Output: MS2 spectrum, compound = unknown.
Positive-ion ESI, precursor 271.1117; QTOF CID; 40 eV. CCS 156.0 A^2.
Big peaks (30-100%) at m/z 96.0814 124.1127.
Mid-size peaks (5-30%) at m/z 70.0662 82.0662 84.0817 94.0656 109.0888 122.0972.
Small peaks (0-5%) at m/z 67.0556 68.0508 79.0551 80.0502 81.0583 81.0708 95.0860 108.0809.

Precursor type [M+H]+; M(neutral) = 271.1117 - 1.0073 = 270.1044 Da.
Formula: C12H18N2O3S, +2.3 ppm, RDBE 5 (one of 27 candidates at 10 ppm).
Product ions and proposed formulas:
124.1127 C8H14N+, loss of C4H5NO3S
122.0972 C8H12N+, loss of C4H7NO3S
109.0888 C7H11N+, loss of C5H8NO3S
96.0814 C6H10N+, loss of C6H9NO3S
94.0656 C6H8N+, loss of C6H11NO3S
84.0817 C5H10N+, loss of C7H9NO3S; tetrahydropyridinium (piperidine type)
82.0662 C5H8N+, loss of C7H11NO3S
Bond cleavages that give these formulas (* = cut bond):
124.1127 *C1CCN(CC=C)CC1
122.0972 *C1CCN(CC=C)CC1
109.0888 *CCN(CC=C)CC*
Identified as N-[1-(prop-2-en-1-yl)piperidin-4-yl]furan-2-sulfonamide (C12H18N2O3S); SMILES: C=CCN1CCC(NS(=O)(=O)c2ccco2)CC1
